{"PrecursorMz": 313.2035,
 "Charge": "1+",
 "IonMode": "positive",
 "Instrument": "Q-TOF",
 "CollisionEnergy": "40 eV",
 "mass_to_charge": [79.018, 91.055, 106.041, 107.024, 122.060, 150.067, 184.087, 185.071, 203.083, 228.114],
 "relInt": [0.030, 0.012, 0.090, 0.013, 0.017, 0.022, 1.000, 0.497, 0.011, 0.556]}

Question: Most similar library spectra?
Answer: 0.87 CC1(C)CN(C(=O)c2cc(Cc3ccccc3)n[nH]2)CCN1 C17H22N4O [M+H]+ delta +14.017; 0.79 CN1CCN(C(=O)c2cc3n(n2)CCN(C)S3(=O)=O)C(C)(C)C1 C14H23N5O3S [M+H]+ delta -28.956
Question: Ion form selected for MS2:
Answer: [M+H]+
Question: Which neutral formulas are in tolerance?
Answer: C18H24N4O (+3.9 ppm), C10H28N6O3S (+6.0 ppm), C11H21FN10 (+8.8 ppm); 18 CHNOPSFCl formulas within 10 ppm
Question: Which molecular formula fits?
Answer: C18H24N4O
Question: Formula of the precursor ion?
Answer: C18H25N4O+
Question: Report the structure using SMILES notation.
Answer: CN1CCN(C(=O)c2cc(Cc3ccccc3)n[nH]2)C(C)(C)C1
